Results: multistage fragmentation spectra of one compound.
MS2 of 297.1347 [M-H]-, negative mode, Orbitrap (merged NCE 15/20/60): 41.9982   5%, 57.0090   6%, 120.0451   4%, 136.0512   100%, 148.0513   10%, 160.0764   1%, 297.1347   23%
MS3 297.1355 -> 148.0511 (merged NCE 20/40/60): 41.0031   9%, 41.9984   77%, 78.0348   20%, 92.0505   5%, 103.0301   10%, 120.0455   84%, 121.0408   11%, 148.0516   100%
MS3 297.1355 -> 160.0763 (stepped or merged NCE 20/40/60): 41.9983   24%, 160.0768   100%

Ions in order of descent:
C16H17N4O2- -(C9H11NO)-> C7H6N3O-
C16H17N4O2- -(C6H7N3O)-> C10H10NO-
- Give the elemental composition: C16H18N4O2
- Putative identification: Nialamide
- Output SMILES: O=C(CCNNC(=O)c1ccncc1)NCc1ccccc1
